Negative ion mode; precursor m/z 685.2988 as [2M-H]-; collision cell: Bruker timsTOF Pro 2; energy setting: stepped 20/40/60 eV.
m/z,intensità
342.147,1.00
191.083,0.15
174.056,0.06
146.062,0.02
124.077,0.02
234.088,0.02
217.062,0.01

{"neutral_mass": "343.1532", "formula": "C18H21N3O4", "precursor_ion": "C36H41N6O8-", "fragments": "342.147 C18H20N3O4-; 191.083 C10H11N2O2-; 174.056 C10H8NO2-", "smiles": "C(C)(NC(=O)NC(C)c1ccc2c(c1)NC(=O)CO2)c1ccc(C)o1", "name": "3-[1-(5-methylfuran-2-yl)ethyl]-1-[1-(3-oxo-3,4-dihydro-2H-1,4-benzoxazin-6-yl)ethyl]urea"}
